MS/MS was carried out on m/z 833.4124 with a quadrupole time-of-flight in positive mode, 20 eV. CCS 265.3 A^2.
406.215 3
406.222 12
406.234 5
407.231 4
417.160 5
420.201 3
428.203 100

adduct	[2M+Na]+
formula	C18H27N7O4
